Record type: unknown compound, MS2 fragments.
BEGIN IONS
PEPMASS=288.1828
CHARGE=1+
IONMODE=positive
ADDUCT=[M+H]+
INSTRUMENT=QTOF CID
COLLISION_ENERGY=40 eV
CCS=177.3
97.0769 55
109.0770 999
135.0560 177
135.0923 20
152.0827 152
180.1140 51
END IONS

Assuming [M+H]+, subtracting the adduct gives 288.1828 - 1.0073 = 287.1755 Da for the neutral.
Against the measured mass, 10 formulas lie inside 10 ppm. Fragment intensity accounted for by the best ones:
C12H22FN5O2 -0.8 ppm, 88%
C13H26N3O2P -2.6 ppm, 88%
C15H21N5O +3.2 ppm, 100%
C14H26ClN3O -3.2 ppm, 72%
C12H25N5OS -8.6 ppm, 88%
C15H21N5O was retained as the molecular formula: +3.2 ppm, RDBE 8, best fragment agreement.
My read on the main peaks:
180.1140 C9H14N3O+, loss of C6H8N2
152.0827 C7H10N3O+, loss of C8H12N2
135.0560 C7H7N2O+, loss of C8H15N3
109.0770 C6H9N2+, loss of C9H13N3O
97.0769 C5H9N2+, loss of C10H13N3O
Suggested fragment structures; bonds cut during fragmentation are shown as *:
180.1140 *NC(=O)c1c(C2CCC2)cnn1C
152.0827 *C(=O)NCc1c(C)n[nH]c1C
109.0770 *Cc1c(C)n[nH]c1C
97.0769 *c1c(C)n[nH]c1C
Output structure Cc1n[nH]c(C)c1CNC(=O)c1c(C2CCC2)cnn1C, formula C15H21N5O.
